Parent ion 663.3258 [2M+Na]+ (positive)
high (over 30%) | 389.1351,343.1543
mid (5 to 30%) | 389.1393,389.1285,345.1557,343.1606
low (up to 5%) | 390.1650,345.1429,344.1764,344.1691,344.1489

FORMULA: C16H24N4OS
INSTRUMENT: Bruker timsTOF Pro 2
COLLISION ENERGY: 40 eV
CCS: 255.8
